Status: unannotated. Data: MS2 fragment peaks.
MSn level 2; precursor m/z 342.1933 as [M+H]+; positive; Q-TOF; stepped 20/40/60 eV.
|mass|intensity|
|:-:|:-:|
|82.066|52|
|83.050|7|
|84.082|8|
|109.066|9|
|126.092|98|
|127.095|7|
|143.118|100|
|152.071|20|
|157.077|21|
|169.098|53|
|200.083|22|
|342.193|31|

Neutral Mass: 341.1852
Precursor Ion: C18H24N5O2+
Fragments: 169.098 C8H13N2O2+; 143.118 C7H15N2O+; 126.092 C7H12NO+
Diagnostic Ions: 84.082 = tetrahydropyridinium (piperidine type)
Formula: C18H23N5O2
Rdbe: 10
Groups: amide, urea, benzene ring, piperidine, pyrazole
Smiles: NC(=O)CC1CCN(C(=O)NCc2cccc(-n3cccn3)c2)CC1
